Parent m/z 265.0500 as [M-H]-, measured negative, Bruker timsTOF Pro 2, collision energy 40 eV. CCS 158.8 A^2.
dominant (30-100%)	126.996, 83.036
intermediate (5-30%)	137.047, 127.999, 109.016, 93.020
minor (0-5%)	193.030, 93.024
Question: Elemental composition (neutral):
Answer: C11H11ClN4O2
Question: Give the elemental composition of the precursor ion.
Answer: C11H10ClN4O2-
Question: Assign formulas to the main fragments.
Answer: 137.047 C5H5N4O-; 126.996 C6H4ClO-; 83.036 C2H3N4-
Question: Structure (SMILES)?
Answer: CC(Oc1ccccc1Cl)C(=O)Nc1nnc[nH]1
